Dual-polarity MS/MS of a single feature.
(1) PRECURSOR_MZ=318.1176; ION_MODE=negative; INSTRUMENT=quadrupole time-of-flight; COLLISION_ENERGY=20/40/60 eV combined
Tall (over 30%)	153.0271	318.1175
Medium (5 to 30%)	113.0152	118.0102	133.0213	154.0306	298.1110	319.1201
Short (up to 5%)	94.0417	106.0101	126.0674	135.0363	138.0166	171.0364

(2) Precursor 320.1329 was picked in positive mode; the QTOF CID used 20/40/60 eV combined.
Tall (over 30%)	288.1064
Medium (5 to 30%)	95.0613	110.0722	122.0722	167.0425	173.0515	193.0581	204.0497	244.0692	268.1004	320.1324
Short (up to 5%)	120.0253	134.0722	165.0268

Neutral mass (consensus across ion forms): 319.1249 from 318.1176 as [M-H]-; 319.1256 from 320.1329 as [M+H]+
formula: C15H15F2N5O
fragments: from the [M-H]- precursor, 298.1110 C15H13FN5O-, 171.0364 C10H4FN2-, 153.0271 C7H3F2N2-, 133.0213 C7H2FN2-, 118.0102 C7HFN-
smiles: COCc1nc2n(n1)CC(Nc1c(F)cc(C#N)cc1F)CC2
name: 3,5-difluoro-4-{[2-(methoxymethyl)-5H,6H,7H,8H-[1,2,4]triazolo[1,5-a]pyridin-6-yl]amino}benzonitrile
